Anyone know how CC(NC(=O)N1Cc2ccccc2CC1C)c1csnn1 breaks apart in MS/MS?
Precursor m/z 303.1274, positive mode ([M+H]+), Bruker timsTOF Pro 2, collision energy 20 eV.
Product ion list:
strong, > 30 %:
174.0922; 131.0863
medium, 5–30 %:
148.1129; 303.1284
weak, ≤ 5 %:
85.0118; 191.1183; 156.0239
Collision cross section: 170.8
